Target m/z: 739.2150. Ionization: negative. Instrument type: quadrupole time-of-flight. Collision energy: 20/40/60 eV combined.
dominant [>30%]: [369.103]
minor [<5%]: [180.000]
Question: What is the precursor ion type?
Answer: [2M-H]-
Question: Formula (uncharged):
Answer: C18H18N4O3S
